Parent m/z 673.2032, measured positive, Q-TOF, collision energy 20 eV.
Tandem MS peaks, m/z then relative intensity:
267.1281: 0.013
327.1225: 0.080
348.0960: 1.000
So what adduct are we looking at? [2M+Na]+. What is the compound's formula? C15H17F2N3OS. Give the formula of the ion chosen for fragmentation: C30H34F4N6NaO2S2+.
